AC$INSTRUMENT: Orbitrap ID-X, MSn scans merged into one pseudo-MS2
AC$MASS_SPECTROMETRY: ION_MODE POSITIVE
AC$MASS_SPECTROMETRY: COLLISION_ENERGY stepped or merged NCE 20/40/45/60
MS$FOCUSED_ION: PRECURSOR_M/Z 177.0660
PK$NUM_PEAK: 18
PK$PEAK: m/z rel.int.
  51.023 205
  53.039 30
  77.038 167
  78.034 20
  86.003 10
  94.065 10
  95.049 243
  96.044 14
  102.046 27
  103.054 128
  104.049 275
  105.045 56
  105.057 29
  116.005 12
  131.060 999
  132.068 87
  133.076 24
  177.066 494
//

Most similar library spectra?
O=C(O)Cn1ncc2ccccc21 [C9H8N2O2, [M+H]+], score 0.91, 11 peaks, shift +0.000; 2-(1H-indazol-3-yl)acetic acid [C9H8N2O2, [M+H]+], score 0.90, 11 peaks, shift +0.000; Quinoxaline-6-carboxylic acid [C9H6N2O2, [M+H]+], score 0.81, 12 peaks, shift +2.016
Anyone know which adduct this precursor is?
[M+H]+
Elemental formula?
C9H8N2O2
Peak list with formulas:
132.068 C8H8N2+, 131.060 C8H7N2+, 77.038 C6H5+
State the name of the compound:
2-(1H-indazol-6-yl)acetic acid
Suggested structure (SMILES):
O=C(O)Cc1ccc2cn[nH]c2c1
